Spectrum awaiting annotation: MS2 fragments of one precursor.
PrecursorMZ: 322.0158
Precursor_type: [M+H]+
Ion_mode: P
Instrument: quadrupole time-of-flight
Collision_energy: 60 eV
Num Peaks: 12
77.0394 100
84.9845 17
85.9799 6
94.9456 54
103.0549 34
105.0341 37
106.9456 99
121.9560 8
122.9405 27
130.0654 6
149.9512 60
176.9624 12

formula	C14H9Cl2N3O2
smiles	O=c1c(Cl)c(Cl)cnn1Cc1cc(-c2ccccc2)on1
